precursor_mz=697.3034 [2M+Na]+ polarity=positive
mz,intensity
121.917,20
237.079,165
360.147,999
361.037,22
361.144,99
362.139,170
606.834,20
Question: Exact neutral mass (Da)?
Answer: 337.1557
Question: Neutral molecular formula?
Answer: C17H24ClN3O2
Question: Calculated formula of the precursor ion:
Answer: C34H48Cl2N6NaO4+
Question: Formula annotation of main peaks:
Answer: 237.079 C12H14ClN2O+
Question: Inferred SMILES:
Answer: COC1CCN(C2CCCC2N(C)C(=O)c2cncc(Cl)c2)C1
Question: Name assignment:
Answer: 5-chloro-N-[(1R,2S)-2-(3-methoxypyrrolidin-1-yl)cyclopentyl]-N-methylpyridine-3-carboxamide
Question: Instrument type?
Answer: Bruker timsTOF Pro 2
Question: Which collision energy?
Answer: 40 eV
Question: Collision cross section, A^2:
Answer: 248.1
